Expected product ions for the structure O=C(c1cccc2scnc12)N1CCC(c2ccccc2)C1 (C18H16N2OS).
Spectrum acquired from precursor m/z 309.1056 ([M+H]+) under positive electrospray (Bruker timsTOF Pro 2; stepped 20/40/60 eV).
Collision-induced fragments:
Tall (above 30% of base peak):
134.006 [C7H4NS+] 162.002 [C8H4NOS+] 309.106 [C18H17N2OS+]
Short (below 5%):
90.034 106.995
Collision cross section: 171.6
